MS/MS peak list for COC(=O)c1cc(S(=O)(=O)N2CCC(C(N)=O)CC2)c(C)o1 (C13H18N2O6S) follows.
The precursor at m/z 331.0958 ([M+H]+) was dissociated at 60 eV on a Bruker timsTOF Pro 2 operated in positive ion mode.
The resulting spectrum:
Strong: [82.065 [C5H8N+]; 83.049 [C5H7O+]; 155.035]
Medium: [68.026 [C4H4O+]; 68.050 [C4H6N+]; 84.080 [C5H10N+]; 127.039 [C6H7O3+]; 203.003]
Weak: [68.996; 80.049 [C5H6N+]; 85.029; 94.065 [C6H8N+]; 99.042 [C5H7O2+]; 101.024]
Collision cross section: 172.8
